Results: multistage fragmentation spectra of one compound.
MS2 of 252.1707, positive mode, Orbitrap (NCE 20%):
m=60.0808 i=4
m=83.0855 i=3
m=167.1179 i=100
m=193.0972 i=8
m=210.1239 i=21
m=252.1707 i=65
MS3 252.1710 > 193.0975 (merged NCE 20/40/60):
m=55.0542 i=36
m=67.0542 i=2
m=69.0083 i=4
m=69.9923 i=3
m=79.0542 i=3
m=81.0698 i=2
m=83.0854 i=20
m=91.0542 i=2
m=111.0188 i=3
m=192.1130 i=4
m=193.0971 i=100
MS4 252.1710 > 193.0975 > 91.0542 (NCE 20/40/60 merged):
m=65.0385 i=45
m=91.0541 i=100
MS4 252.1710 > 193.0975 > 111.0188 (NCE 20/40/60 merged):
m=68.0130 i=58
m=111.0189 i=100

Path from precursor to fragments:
C13H22N3O2+ -(C3H9N)-> C10H13N2O2+ -(C6H10)-> C4H3N2O2+
1. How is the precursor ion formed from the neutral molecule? [M+H]+
2. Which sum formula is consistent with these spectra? C13H21N3O2
3. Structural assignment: CC(C)NC(=O)Nc1cc(C2(C)CCCC2)on1
